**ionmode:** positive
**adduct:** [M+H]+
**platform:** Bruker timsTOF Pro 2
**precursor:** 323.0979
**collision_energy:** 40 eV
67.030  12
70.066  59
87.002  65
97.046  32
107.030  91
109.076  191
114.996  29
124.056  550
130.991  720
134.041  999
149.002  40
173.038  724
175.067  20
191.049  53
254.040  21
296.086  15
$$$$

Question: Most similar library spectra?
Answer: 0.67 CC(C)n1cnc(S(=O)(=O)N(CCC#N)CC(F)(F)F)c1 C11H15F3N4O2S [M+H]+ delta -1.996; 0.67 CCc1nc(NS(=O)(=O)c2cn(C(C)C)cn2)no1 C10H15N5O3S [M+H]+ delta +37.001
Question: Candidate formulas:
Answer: C15H21Cl2FO2 (+1.1 ppm), C14H15FN4O2S (+2.0 ppm), C8H17F3N4O4S (-5.1 ppm), C10H17F3O8 (+9.5 ppm); 72 CHNOPSFCl formulas within 10 ppm
Question: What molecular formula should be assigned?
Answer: C14H15FN4O2S
Question: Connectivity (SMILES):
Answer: CC(C)n1cnc(S(=O)(=O)NC(C#N)c2ccccc2F)c1
Question: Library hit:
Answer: N-[cyano(2-fluorophenyl)methyl]-1-(propan-2-yl)-1H-imidazole-4-sulfonamide
